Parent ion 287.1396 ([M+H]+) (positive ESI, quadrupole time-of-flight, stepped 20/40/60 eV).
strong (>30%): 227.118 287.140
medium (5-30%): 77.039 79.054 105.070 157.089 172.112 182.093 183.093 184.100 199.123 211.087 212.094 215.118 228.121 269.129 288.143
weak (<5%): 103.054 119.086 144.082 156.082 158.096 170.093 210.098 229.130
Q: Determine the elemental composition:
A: C16H18N2O3
Q: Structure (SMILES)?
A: C(=O)(COC)Nc1cccnc1Oc1cccc(C)c1C
Q: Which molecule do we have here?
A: N-[2-(2,3-dimethylphenoxy)pyridin-3-yl]-2-methoxyacetamide
